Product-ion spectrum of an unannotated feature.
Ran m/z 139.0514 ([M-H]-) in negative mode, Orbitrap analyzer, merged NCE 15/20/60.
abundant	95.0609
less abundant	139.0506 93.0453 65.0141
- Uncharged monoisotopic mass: 140.0586
- Proposed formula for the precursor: C6H7N2O2-
- What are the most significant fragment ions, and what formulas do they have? 95.0609 C5H7N2-, 93.0453 C5H5N2-, 65.0141 C3HN2-
- Give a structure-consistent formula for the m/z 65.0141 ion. C3HN2-
- Neutral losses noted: CO2 (carbon dioxide) to 95.0609, CH2O2 (formic acid (or H2O + CO)) to 93.0453, C3H6O2 (C3H6O2 (methyl acetate or propionic acid)) to 65.0141
- Which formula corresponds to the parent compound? C6H8N2O2
- Sum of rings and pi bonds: 4
- Which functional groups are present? carboxylic acid; pyrazole
- Compound: 2-(1-methyl-1H-pyrazol-5-yl)acetic acid
- Give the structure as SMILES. C(C(=O)O)c1ccnn1C
